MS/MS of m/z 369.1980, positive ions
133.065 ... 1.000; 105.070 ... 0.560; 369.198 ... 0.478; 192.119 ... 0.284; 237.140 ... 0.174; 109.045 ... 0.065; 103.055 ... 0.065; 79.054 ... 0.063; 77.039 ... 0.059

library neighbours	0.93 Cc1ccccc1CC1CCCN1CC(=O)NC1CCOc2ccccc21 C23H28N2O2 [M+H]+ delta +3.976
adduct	[M+H]+
candidate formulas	C22H25FN2O2 (+1.9 ppm), C15H22F2N8O (+6.1 ppm), C19H29FN2O2S (-7.2 ppm); 54 CHNOPSFCl formulas within 10 ppm
formula	C22H25FN2O2
fragments	237.140 C13H18FN2O+, 192.119 C12H15FN+, 133.065 C9H9O+, 109.045 C7H6F+, 105.070 C8H9+
smiles	O=C(CN1CCCC1Cc1ccc(F)cc1)NC1CCOc2ccccc21
name	N-(3,4-dihydro-2H-1-benzopyran-4-yl)-2-{2-[(4-fluorophenyl)methyl]pyrrolidin-1-yl}acetamide
instrument	Bruker timsTOF Pro 2
collision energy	20/40/60 eV combined
ccs	188.9
